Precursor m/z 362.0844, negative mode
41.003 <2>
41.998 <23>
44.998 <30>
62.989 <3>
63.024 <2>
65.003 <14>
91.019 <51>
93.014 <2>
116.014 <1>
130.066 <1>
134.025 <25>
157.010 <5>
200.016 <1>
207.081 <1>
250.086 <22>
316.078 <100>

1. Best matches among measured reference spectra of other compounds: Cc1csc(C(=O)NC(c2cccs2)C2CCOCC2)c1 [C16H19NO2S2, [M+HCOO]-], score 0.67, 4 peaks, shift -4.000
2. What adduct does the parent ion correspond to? [M+HCOO]-
3. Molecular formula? C17H13F2NO3
4. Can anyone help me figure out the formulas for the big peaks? 316.078 C17H12F2NO3-, 91.019 C6H3O-, 44.998 CHO2-
5. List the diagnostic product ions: 41.998 = cyanate
6. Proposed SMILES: O=C(NC1Cc2ccccc2C1)c1ccc2c(c1)OC(F)(F)O2
7. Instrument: Orbitrap ID-X, MSn scans merged into one pseudo-MS2
8. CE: NCE 15/20/40/60 merged
